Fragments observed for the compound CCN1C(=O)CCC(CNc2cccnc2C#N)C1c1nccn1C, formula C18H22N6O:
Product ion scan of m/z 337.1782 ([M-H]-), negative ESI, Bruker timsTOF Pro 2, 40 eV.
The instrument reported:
#m/e	I
337.1756	0.044
135.0918	0.089
118.0414	1.000
103.0304	0.152
81.0461	0.042
